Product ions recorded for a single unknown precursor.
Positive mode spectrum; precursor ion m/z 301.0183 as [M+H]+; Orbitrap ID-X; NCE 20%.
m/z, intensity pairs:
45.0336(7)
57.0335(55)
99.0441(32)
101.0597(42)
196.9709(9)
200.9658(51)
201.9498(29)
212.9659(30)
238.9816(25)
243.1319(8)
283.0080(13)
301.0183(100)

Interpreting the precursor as [M+H]+ gives M = 301.0183 - 1.0073, i.e. 300.0110 Da.
Elemental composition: C11H13BrN2O3, +0.2 ppm, RDBE 6.
Proposed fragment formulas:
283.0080 C11H12BrN2O2+, loss of water (H2O)
238.9816 C9H8BrN2O+, loss of C2H6O2
212.9659 C7H6BrN2O+, loss of C4H8O2
200.9658 C6H6BrN2O+, loss of C5H8O2
101.0597 C5H9O2+, loss of C6H5BrN2O
99.0441 C5H7O2+, loss of C6H7BrN2O
57.0335 C3H5O+, loss of C8H9BrN2O2
Substructure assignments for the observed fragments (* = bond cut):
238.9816 *CC(*)CNC(=O)c1ncccc1Br
212.9659 *CNC(=O)c1ncccc1Br
200.9658 *NC(=O)c1ncccc1Br
101.0597 *CC1COCCO1
What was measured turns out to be O=C(NCC1COCCO1)c1ncccc1Br, i.e. C11H13BrN2O3.
